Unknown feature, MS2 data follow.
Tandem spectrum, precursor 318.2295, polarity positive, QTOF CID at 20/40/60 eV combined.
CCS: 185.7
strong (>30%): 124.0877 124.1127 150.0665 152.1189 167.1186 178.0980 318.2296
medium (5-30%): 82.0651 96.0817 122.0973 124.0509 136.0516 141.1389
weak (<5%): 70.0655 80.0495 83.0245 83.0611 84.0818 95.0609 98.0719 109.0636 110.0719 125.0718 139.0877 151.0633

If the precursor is [M+H]+, then M = 318.2295 - 1.0073 = 317.2222 Da.
The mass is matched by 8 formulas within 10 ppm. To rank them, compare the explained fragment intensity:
C17H27N5O +2.1 ppm, 96%
C14H28FN5O2 -1.5 ppm, 66%
C15H32N3O2P -3.1 ppm, 65%
Looks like C17H27N5O is the answer: fragments fit, +2.1 ppm, RDBE 7.
So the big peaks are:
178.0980 C9H12N3O+, loss of C8H16N2
167.1186 C9H15N2O+, loss of C8H13N3
152.1189 C8H14N3+, loss of C9H14N2O
150.0665 C7H8N3O+, loss of C10H20N2
141.1389 C8H17N2+, loss of C9H11N3O
124.1127 C8H14N+, loss of C9H14N4O
124.0877 C6H10N3+, loss of C11H18N2O
124.0509 C5H6N3O+, loss of C12H22N2
122.0973 C8H12N+, loss of C9H16N4O
It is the C17H27N5O compound drawn as C1CC(NC(=O)Nc2cc(C3CCC3)nn2C)CCN1C1CC1.
